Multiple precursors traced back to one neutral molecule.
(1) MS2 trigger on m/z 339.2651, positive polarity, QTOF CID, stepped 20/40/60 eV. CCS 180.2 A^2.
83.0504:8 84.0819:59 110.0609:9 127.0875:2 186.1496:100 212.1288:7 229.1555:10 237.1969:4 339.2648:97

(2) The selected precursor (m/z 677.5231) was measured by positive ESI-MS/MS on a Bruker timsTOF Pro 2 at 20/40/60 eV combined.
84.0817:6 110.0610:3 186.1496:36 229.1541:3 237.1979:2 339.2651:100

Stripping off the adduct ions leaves 338.2578 from 339.2651 as [M+H]+; 338.2579 from 677.5231 as [2M+H]+.
Formula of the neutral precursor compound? C19H34N2O3. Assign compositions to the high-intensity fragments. from the [M+H]+ precursor, 229.1555 C11H21N2O3+, 186.1496 C10H20NO2+, 110.0609 C6H8NO+, 84.0819 C5H10N+, 83.0504 C5H7O+. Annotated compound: N-(2-ethylcyclohexyl)-4-[(oxolan-3-yl)methoxy]piperidine-1-carboxamide. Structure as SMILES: CCC1CCCCC1NC(=O)N1CCC(OCC2CCOC2)CC1.
